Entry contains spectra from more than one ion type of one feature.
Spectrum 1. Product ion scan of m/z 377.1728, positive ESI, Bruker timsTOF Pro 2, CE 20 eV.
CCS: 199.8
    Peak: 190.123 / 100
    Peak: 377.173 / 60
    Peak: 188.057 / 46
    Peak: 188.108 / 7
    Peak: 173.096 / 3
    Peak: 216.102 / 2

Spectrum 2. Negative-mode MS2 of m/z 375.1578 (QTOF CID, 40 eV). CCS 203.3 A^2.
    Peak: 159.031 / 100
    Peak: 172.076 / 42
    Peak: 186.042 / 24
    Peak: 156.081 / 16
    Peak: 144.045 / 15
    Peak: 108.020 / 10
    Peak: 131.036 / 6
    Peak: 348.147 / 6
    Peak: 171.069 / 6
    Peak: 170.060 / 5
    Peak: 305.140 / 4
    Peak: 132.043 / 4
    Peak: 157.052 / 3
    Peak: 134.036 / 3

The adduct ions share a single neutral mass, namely 376.1655 from 377.1728 as [M+H]+, 376.1651 from 375.1578 as [M-H]-.
formula: C20H20N6O2
fragments: from the [M-H]- precursor, 186.042 C8H4N5O-; 172.076 C11H10NO-; 156.081 C11H10N-; 144.045 C9H6NO-; 108.020 C4H2N3O-
smiles: C1CC12CN(C(=O)Nc1cnn(-c3ncccn3)c1)Cc1ccc(OC)cc12
